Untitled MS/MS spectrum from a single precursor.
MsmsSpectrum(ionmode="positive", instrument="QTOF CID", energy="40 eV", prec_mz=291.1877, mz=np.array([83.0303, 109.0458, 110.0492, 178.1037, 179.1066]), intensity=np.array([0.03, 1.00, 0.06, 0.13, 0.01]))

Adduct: [M+H]+
Formula: C17H23FN2O
Rdbe: 7
Groups: amide, tertiary amine, benzene ring, pyrrolidine, aryl fluoride
Smiles: C(=O)(NC(C)C1CC1)C1CCCN1Cc1ccc(F)cc1
